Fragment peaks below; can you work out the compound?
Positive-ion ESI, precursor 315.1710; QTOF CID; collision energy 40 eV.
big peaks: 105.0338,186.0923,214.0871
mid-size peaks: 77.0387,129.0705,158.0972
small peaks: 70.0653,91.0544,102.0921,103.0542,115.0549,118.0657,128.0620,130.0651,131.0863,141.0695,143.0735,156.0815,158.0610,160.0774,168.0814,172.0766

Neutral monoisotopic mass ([M+H]+): 315.1710 - 1.0073 = 314.1637 Da
The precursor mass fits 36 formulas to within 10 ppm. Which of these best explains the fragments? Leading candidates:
C11H22N8OS 0.0 ppm, 70%
C18H22N2O3 +2.2 ppm, 98%
C12H23N6O2P +5.5 ppm, 70%
C11H19FN8O2 +7.1 ppm, 97%
Selected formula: C18H22N2O3 (error +2.2 ppm, RDBE 9).
Assign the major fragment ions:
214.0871 C13H12NO2+, loss of C5H11NO
186.0923 C12H12NO+, loss of C6H11NO2
158.0972 C11H12N+, loss of C7H11NO3
105.0338 C7H5O+, loss of C11H18N2O2
77.0387 C6H5+, loss of C12H18N2O3; phenyl
Bond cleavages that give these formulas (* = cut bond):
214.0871 *C(=O)CCCc1ncc(-c2ccccc2)o1
186.0923 *CCCc1ncc(-c2ccccc2)o1
77.0387 *c1ccccc1
The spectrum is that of 1-(3-methoxy-3-methylazetidin-1-yl)-4-(5-phenyl-1,3-oxazol-2-yl)butan-1-one, C18H22N2O3, SMILES COC1(C)CN(C(=O)CCCc2ncc(-c3ccccc3)o2)C1.
